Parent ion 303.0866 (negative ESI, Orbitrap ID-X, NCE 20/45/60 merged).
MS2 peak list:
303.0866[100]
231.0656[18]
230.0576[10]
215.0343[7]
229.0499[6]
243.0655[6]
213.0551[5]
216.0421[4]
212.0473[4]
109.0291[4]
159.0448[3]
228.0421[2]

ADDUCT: [M-H]-
FORMULA: C16H16O6
CLASS: Organic oxygen compounds > Organooxygen compounds > Ethers
SMILES: OCC1(O)COc2cc(O)ccc2-c2cc(O)c(O)cc2C1
NAME: (R)-7-(Hydroxymethyl)-7,8-dihydro-6H-dibenzo[b,d]oxocine-3,7,10,11-tetraol
